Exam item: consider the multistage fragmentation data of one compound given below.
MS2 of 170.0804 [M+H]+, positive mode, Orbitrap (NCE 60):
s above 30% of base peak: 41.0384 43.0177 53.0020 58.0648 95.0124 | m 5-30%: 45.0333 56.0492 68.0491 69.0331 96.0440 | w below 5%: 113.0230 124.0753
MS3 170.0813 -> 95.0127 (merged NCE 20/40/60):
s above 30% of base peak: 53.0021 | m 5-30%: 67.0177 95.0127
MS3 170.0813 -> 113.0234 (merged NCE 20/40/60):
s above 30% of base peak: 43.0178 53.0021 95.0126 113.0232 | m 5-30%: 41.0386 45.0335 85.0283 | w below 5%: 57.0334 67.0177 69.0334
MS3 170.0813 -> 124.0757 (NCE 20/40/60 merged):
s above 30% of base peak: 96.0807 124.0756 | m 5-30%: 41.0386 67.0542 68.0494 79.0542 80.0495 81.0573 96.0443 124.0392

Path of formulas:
C8H12NO3+ -(C3H9NO)-> C5H3O2+
C8H12NO3+ -(C3H7N)-> C5H5O3+
C8H12NO3+ -(CH2O2)-> C7H10NO+
FORMULA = C8H11NO3
SMILES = O=C(O)C1(C(=O)NC2CC2)CC1
